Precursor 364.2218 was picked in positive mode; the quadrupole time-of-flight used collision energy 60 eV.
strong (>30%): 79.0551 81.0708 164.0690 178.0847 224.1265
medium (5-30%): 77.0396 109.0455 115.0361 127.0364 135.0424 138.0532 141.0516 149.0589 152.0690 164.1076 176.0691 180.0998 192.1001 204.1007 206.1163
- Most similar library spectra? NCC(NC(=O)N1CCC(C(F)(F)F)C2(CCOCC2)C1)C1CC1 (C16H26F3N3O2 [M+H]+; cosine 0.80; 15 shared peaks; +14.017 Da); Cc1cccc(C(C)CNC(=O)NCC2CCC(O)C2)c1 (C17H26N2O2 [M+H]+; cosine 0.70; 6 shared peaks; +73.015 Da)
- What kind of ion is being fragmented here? [M+H]+
- what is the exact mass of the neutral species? 363.2134
- Which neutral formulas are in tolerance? C19H32ClF2NO (+1.3 ppm), C17H28F3N3O2 (+3.2 ppm), C19H35ClFNS (-4.8 ppm), C20H27F2N3O (+6.3 ppm), C18H34ClNO4 (-8.6 ppm); 31 CHNOPSFCl formulas within 10 ppm
- What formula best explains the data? C17H28F3N3O2
- What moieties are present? primary amine, urea, piperidine, trifluoromethyl
- 2D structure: NCC1CCC(NC(=O)N2CCC(C(F)(F)F)C3(CCOCC3)C2)C1
